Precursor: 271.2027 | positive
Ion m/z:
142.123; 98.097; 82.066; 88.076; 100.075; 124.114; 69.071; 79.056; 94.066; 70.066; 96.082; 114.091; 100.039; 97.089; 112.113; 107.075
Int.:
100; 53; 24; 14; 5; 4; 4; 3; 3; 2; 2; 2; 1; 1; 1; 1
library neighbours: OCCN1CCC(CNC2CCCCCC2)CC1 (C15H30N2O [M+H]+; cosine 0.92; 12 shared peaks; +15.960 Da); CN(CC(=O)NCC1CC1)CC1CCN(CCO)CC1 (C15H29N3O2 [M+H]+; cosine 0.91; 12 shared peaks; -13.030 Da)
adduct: [M+H]+
candidate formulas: C14H26N2O3 (+4.0 ppm), C12H23FN6 (-5.2 ppm), C7H23FN8O2 (+9.7 ppm); 5 CHNOPSFCl formulas within 10 ppm
formula: C14H26N2O3
smiles: CC1CC(N(C)CC2CCN(CCO)CC2)C(=O)O1
instrument: Bruker timsTOF Pro 2
collision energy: 60 eV
